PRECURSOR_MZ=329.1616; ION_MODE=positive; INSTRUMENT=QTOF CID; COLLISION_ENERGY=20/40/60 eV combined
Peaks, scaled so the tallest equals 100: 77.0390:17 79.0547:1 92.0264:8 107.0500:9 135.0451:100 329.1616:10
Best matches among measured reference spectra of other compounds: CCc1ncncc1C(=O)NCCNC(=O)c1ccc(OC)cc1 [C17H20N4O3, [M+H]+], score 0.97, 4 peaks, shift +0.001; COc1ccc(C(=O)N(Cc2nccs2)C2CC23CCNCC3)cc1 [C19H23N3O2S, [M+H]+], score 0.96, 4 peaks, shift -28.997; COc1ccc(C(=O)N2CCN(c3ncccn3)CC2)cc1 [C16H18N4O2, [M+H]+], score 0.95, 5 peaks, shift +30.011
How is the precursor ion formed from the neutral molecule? [M+H]+
Formulas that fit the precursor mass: C10H26ClN6O2P (0.0 ppm), C10H20N10OS (+0.3 ppm), C17H20N4O3 (+2.4 ppm), C16H25ClN2O3 (-3.2 ppm), C16H24O7 (+6.5 ppm); 44 CHNOPSFCl formulas within 10 ppm
Which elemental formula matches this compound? C17H20N4O3
Peak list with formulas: 135.0451 C8H7O2+, 107.0500 C7H7O+, 77.0390 C6H5+
What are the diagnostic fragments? 135.0451 = methylenedioxybenzyl or methoxybenzoyl, 77.0390 = phenyl
Does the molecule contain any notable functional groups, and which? amide; methoxy; benzene ring; piperazine; pyrimidine
Annotation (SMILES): c1(C(=O)N2CCN(c3nccc(OC)n3)CC2)ccc(OC)cc1
